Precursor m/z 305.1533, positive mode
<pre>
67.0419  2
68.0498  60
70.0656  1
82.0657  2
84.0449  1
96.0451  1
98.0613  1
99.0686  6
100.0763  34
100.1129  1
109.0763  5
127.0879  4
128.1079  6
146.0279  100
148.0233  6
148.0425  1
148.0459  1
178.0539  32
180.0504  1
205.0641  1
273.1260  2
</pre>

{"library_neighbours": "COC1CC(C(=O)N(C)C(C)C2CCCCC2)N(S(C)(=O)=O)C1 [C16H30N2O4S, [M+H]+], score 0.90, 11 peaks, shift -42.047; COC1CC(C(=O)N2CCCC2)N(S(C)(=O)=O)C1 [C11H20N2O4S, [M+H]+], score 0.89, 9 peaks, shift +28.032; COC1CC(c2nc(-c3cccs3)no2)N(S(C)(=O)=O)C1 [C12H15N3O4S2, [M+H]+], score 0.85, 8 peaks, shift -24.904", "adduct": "[M+H]+", "formula": "C13H24N2O4S", "smiles": "COC1CC(C(=O)N(C)CC2CCC2)N(S(C)(=O)=O)C1", "instrument": "Bruker timsTOF Pro 2", "collision_energy": "40 eV", "ccs": "167.1"}
